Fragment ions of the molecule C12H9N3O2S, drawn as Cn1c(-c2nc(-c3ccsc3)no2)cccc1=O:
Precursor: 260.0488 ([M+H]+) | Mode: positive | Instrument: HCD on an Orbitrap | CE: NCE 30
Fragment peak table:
intense	108.044 109.052 136.039
moderate	81.057 260.049
faint	84.020 84.044 112.039
